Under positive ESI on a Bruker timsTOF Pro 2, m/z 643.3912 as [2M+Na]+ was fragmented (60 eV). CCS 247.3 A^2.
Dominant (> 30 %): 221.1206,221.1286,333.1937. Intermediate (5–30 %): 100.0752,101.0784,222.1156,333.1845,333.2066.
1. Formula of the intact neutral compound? C15H26N4O3
2. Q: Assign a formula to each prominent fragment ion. 100.0752 C5H10NO+
3. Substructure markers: 100.0752 = methylene-morpholinium
4. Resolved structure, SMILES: CC(C)c1nc(CNC(C(=O)N2CCOCC2)C(C)C)no1
